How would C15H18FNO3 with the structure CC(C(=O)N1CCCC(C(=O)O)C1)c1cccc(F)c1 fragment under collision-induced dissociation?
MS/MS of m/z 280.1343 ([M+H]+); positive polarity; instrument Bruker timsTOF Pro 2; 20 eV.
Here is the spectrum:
84.0812 ... 15 <C5H10N+>, 103.0546 ... 4 <C8H7+>, 112.0763 ... 40 <C6H10NO+>, 123.0609 ... 65 <C8H8F+>, 130.0869 ... 100 <C6H12NO2+>, 234.1296 ... 39 <C14H17FNO+>, 262.1241 ... 42 <C15H17FNO2+>, 280.1349 ... 80 <C15H19FNO3+>
CCS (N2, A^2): 160.2
